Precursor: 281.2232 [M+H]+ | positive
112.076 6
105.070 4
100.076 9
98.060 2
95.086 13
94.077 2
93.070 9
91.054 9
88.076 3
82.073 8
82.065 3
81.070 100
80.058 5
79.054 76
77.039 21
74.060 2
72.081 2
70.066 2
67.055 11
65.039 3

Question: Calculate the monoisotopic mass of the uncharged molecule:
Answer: 280.2151
Question: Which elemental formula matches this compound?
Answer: C16H28N2O2
Question: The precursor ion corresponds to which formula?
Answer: C16H29N2O2+
Question: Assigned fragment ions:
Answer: 81.070 C6H9+; 79.054 C6H7+; 77.039 C6H5+
Question: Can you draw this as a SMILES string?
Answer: CC(=O)NCC1CN(CC2C(C)=CCCC2C)CCO1
Question: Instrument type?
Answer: Bruker timsTOF Pro 2
Question: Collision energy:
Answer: 60 eV
Question: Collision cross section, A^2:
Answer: 170.8
